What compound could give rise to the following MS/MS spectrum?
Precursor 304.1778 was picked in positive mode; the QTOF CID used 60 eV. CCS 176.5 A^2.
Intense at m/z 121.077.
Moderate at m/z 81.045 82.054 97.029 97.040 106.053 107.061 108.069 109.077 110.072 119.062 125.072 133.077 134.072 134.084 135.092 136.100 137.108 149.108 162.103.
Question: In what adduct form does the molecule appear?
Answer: [M+H]+
Question: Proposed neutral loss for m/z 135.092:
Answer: C7H11N3O2
Question: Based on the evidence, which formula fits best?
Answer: C15H21N5O2
Question: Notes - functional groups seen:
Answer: amide, imidazole, pyrazole
Question: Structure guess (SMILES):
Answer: CCn1cc(NC(=O)C2CCOC2c2nccn2CC)cn1
